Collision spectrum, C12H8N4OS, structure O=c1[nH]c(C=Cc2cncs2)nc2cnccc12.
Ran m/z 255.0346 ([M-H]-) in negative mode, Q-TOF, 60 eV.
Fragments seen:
#m/z (Th)	height [%]
89.015	20
107.991	4
117.032	5
141.034	3
142.042	4
166.040	20
169.040	21
170.035	27
183.044	100
194.035	73
196.053	100
209.048	5
221.045	4
226.007	12
227.016	22
CCS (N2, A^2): 156.5
